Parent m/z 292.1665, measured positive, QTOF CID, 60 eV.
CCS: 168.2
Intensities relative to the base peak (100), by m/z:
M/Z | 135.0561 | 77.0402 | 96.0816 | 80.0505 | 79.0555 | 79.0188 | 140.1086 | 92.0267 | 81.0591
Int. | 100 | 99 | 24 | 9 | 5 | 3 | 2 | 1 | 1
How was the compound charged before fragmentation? [M+H]+
Based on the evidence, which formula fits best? C15H21N3O3
Q: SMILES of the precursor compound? O=C(O)CCC1CCCN(C(=O)c2cc(C3CC3)[nH]n2)C1
What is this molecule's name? 3-[1-(5-cyclopropyl-1H-pyrazole-3-carbonyl)piperidin-3-yl]propanoic acid
